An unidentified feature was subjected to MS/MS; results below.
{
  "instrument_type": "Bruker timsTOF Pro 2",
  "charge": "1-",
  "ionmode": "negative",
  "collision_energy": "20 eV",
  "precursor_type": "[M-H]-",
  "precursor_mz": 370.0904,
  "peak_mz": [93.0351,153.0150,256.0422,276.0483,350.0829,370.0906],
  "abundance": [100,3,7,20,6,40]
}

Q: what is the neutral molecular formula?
C20H15F2NO4
What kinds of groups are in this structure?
amide, benzene ring, furan, aryl fluoride
Compound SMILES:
c1ccccc1OCc1ccoc1C(=O)NC1COc2cc(F)cc(F)c21
